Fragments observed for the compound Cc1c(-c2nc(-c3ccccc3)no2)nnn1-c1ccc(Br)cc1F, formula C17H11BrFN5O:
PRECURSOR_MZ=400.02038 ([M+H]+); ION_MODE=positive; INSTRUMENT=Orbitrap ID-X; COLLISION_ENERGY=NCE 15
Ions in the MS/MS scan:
|m/z|int|Ion|
|---|---|---|
|145.03952|34|C8H5N2O+|
|145.07565|5||
|175.04291|21||
|176.05043|4||
|213.96634|35||
|225.96597|8||
|233.95520|10||
|240.97736|16||
|250.09004|5||
|253.96114|100||
|268.97217|9||
|293.09622|24||
|299.97803|68||
|302.99292|30||
|372.01346|28||
|400.01981|32|C17H12BrFN5O+|
